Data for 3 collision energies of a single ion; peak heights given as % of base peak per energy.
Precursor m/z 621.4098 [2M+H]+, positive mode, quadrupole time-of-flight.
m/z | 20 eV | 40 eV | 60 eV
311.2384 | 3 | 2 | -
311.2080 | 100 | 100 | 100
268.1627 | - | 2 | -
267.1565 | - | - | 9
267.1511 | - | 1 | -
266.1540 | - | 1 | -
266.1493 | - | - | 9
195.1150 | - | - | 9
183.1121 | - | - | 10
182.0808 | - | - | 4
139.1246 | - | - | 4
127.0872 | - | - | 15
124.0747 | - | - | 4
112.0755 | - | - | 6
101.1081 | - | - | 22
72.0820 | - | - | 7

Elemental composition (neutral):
C15H26N4O3
Structure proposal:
O=C1C(C)N(C(=O)C2(C)CCC(=O)NC2)CN1CCN(C)C
